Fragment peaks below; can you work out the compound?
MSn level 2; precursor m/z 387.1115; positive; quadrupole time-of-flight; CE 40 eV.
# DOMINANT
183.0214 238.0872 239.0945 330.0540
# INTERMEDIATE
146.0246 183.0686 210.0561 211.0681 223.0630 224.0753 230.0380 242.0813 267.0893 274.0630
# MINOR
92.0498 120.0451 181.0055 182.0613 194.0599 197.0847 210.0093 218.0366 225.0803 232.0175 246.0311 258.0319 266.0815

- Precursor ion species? [M+H]+
- Formula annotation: C20H19ClN2O4
- Which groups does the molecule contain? amide, benzene ring, aryl chloride
- Assigned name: 3-[2-(8-chloro-2,3-dihydro-1,4-benzodioxin-6-yl)acetamido]-N-cyclopropylbenzamide
- Suggested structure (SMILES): O=C(Cc1cc(Cl)c2c(c1)OCCO2)Nc1cccc(C(=O)NC2CC2)c1
